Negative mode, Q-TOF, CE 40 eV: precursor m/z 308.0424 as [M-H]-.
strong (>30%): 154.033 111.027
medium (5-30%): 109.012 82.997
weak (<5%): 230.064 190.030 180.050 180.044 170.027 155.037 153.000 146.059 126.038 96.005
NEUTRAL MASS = 309.0493
PRECURSOR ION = C14H14NO3S2-
FRAGMENTS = 154.033 C7H8NOS-; 111.027 C6H7S-; 109.012 C6H5S-; 82.997 C4H3S-
FORMULA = C14H15NO3S2
RDBE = 8
GROUPS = carboxylic acid; amide; thiophene
SMILES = Cc1cc(C(=O)NC(CC(=O)O)c2cccs2)c(C)s1
NAME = 3-[(2,5-dimethylthiophen-3-yl)formamido]-3-(thiophen-2-yl)propanoic acid
